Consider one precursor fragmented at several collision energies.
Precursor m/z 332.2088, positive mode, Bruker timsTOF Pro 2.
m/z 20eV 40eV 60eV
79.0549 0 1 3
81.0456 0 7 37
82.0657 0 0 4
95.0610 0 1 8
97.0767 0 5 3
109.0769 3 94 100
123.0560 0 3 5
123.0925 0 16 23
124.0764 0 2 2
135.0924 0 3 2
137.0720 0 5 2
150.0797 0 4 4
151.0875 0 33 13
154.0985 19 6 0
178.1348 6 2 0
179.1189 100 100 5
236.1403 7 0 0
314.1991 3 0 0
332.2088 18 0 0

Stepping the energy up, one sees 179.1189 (C10H15N2O+) lose its lead to 109.0769 (C6H9N2+).
{"adduct": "[M+H]+", "fragments": "179.1189 C10H15N2O+, 154.0985 C7H12N3O+, 151.0875 C8H11N2O+, 123.0925 C7H11N2+, 109.0769 C6H9N2+, 81.0456 C4H5N2+", "formula": "C17H25N5O2", "smiles": "CCn1cc(C2OCCCC2NC(=O)Cn2nc(C)cc2C)cn1"}
